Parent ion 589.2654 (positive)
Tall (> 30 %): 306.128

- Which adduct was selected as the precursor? [2M+Na]+
- Formula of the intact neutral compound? C15H19F2NO2
- Determine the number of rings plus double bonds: 6
- Instrument: Bruker timsTOF Pro 2
- Which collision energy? 40 eV
- Collision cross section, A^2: 239.0
